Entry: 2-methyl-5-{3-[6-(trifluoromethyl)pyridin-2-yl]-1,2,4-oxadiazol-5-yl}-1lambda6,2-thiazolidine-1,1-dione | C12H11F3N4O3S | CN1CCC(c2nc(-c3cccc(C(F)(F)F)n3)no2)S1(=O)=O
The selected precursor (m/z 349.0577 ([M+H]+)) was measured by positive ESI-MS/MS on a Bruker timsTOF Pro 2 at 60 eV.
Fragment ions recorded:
75.0059	5
76.0195	2
91.0291	32
118.0405	56
126.0160	44
126.0829	3
141.0270	34
141.0508	9
146.0217	100
153.0280	4
164.0085	2
168.0374	70
169.0219	26
188.0439	17
189.0296	3
190.0615	8
222.0474	16
242.0531	12
242.0701	3
CCS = 170.8
